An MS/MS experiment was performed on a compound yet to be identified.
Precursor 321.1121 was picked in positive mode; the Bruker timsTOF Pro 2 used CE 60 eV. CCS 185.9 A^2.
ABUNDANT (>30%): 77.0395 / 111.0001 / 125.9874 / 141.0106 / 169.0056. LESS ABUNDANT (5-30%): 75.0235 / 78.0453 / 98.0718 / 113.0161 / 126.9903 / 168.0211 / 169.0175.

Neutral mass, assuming [M+H]+: 321.1121 - 1.0073 = 320.1048 Da.
Mass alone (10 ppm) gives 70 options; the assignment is C15H17ClN4O2, error +2.6 ppm, RDBE 9.
Interpretation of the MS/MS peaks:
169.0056 C8H6ClO2+, loss of C7H12N4
168.0211 C8H7ClNO+, loss of C7H11N3O
141.0106 C7H6ClO+, loss of C8H12N4O
113.0161 C6H6Cl+, loss of C9H12N4O2
111.0001 C6H4Cl+, loss of C9H14N4O2
98.0718 C4H8N3+, loss of C11H10ClNO2
77.0395 C6H5+, loss of C9H13ClN4O2; phenyl
75.0235 C6H3+, loss of C9H15ClN4O2
Confirmed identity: 1-[1-(4-chloro-3-methoxybenzoyl)azetidin-3-yl]-3,5-dimethyl-1H-1,2,4-triazole, C15H17ClN4O2, c1(C(=O)N2CC(n3nc(C)nc3C)C2)ccc(Cl)c(OC)c1
